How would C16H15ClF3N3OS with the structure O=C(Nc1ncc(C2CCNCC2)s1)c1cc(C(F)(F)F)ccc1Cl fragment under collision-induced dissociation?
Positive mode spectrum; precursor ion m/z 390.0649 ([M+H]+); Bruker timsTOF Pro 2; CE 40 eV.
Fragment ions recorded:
Minor, up to 5% at m/z 372.056 306.992 185.075 142.069 91.055 82.066 80.051.
Moderate, 5 to 30% at m/z 390.066 224.009 178.988 167.065 84.081.
Major, over 30% at m/z 206.983 108.082.
CCS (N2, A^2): 201.7
